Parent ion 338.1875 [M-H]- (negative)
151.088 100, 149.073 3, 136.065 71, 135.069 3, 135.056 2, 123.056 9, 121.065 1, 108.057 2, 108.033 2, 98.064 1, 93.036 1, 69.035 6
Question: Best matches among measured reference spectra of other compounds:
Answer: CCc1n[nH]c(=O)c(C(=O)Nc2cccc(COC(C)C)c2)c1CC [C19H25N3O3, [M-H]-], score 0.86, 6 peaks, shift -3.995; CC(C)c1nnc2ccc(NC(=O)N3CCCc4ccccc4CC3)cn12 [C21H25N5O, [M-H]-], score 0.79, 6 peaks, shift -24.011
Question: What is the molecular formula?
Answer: C20H25N3O2
Question: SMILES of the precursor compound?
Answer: CCc1n[nH]c(=O)c(C(=O)N(C)C2CCc3ccccc3C2)c1CC
Question: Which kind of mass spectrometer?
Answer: Bruker timsTOF Pro 2
Question: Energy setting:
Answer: 60 eV
Question: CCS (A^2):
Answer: 188.2
